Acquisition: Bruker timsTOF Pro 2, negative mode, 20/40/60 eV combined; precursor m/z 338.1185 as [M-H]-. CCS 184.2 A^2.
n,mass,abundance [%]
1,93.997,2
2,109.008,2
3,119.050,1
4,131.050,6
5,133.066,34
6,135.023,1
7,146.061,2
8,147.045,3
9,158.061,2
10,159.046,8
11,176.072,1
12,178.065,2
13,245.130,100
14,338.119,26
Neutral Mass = 339.1253
Precursor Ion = C15H20N3O4S-
Fragments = 245.130 C14H17N2O2-, 159.046 C10H7O2-, 147.045 C9H7O2-, 133.066 C9H9O-, 131.050 C9H7O-
Formula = C15H21N3O4S
Rdbe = 7
Groups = amide, sulfonamide, benzene ring, piperazine
Smiles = CNS(=O)(=O)N1CCN(C(=O)C2COc3ccccc3C2)CC1
